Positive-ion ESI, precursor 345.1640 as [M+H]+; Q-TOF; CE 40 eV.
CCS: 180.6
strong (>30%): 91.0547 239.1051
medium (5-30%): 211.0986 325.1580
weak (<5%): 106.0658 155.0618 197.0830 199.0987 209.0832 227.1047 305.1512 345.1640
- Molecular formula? C17H18F2N6
- Identify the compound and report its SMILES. FC1(F)CCCC1CNc1ncnc2c1nnn2Cc1ccccc1
